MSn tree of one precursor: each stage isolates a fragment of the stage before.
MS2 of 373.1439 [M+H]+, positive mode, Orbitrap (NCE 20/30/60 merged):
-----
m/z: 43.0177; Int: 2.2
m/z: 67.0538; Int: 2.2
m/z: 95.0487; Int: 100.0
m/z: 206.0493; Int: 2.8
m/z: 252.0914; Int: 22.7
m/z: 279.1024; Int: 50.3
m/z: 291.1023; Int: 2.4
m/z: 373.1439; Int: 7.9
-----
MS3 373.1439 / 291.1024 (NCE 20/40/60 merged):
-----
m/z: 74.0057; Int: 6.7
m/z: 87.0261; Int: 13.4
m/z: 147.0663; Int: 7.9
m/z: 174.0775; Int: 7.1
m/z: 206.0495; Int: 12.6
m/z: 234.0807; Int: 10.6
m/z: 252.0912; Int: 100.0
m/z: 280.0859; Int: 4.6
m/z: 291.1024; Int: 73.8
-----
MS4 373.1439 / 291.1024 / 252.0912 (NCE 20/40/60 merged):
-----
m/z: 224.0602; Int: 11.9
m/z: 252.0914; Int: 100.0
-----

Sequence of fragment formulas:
C17H21N6O2S+, minus C5H6O gives C12H15N6OS+, minus C2HN gives C10H14N5OS+
Q: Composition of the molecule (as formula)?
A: C17H20N6O2S
Q: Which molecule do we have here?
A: 1-METHYL-N-[(5-METHYLFURAN-2-YL)METHYL]-4-(THIOMORPHOLIN-4-YL)-1H-PYRAZOLO[3,4-D]PYRIMIDINE-6-CARBOXAMIDE
Q: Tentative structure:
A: Cc1ccc(CNC(=O)c2nc(N3CCSCC3)c3cnn(C)c3n2)o1
